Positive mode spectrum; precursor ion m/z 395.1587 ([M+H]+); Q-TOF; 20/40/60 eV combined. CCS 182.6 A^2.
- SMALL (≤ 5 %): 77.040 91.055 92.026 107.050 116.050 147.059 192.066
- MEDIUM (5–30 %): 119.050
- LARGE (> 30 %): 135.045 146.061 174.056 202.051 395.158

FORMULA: C20H21F3N2O3
GROUPS: amide; methoxy; benzene ring; piperidine; trifluoromethyl
SMILES: COc1ccc(-c2ocnc2C(=O)N2CCC(C(F)(F)F)C3(CCC3)C2)cc1
